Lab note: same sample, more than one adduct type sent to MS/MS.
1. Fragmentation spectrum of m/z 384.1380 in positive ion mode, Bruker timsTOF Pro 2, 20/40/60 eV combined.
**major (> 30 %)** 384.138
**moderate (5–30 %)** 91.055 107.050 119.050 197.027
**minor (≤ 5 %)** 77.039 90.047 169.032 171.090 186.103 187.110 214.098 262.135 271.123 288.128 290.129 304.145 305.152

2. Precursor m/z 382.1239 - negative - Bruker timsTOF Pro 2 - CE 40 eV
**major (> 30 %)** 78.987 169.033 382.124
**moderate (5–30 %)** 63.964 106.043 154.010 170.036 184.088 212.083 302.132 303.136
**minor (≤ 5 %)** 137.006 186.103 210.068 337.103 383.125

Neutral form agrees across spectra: 383.1307 from 384.1380 as [M+H]+; 383.1312 from 382.1239 as [M-H]-.
- Give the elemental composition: C20H21N3O3S
- Key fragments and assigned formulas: from the [M+H]+ precursor, 304.145 C19H18N3O+; 197.027 C9H9O3S+; 169.032 C8H9O2S+; 119.050 C8H7O+; 91.055 C7H7+
- Suggested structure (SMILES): Cc1cc(C)n(-c2cccc(NC(=O)c3cc(S(C)(=O)=O)ccc3C)c2)n1
